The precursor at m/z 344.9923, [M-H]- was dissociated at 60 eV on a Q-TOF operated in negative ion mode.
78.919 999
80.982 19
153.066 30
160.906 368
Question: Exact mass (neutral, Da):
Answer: 345.9987
Question: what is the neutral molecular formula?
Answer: C12H15BrN2O3S
Question: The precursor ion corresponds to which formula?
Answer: C12H14BrN2O3S-
Question: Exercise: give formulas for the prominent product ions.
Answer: 160.906 C4H2BrS-, 78.919 Br-
Question: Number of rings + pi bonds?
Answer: 6
Question: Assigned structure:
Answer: N(Cc1cc(Br)cs1)C(=O)CN1CCCC1C(=O)O
